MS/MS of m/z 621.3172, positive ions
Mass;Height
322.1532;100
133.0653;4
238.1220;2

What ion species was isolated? [2M+Na]+. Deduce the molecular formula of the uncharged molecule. C17H21N3O2. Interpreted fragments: 322.1532 C17H21N3NaO2+, 133.0653 C9H9O+. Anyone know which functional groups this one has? amide, benzene ring. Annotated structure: Cc1ccc(C)c(C(=O)NC(C)(c2noc(C)n2)C2CC2)c1. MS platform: Bruker timsTOF Pro 2. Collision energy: 40 eV. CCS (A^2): 251.5.
